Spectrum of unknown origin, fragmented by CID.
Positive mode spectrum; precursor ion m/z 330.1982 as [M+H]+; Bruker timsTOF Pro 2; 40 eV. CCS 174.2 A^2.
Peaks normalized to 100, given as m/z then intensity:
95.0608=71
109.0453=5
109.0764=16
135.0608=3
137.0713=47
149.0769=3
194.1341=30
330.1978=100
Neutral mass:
329.1903
What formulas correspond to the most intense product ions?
194.1341 C12H17FN+; 137.0713 C7H9N2O+; 109.0764 C6H9N2+; 109.0453 C7H6F+; 95.0608 C5H7N2+
Key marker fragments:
109.0453 = fluorobenzyl
Predicted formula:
C19H24FN3O
Annotation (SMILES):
Cn1cncc1CCC(=O)N1CCCC(c2ccc(F)cc2)CC1
